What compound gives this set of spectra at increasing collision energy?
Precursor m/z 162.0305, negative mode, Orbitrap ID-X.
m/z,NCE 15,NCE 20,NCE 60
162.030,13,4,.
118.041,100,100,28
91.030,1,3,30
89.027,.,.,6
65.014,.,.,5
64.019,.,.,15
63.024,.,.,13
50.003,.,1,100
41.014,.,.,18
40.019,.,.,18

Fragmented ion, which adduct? [M-H]-
Main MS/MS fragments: 118.041 C6H4N3-
Top-ranked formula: C7H5N3O2
Which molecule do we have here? [1,2,4]triazolo[4,3-a]pyridine-6-carboxylic acid
Annotated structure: O=C(O)c1ccc2nncn2c1
